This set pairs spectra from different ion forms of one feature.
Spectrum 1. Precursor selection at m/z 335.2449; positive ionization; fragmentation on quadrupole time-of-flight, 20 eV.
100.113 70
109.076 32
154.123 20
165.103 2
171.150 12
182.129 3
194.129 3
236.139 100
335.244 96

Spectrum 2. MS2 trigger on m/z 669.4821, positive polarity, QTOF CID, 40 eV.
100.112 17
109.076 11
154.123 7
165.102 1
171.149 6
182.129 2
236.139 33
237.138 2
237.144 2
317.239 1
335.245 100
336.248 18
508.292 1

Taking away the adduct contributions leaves 334.2376 from 335.2449 as [M+H]+, 334.2374 from 669.4821 as [2M+H]+.
Q: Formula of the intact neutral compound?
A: C18H30N4O2
Q: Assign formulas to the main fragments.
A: from the [M+H]+ precursor, 236.139 C12H18N3O2+; 171.150 C9H19N2O+; 154.123 C9H16NO+; 109.076 C6H9N2+; 100.113 C6H14N+
Q: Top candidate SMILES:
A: Cc1n[nH]c(C)c1CC(C)C(=O)NCCC(=O)N1CCCCC1C
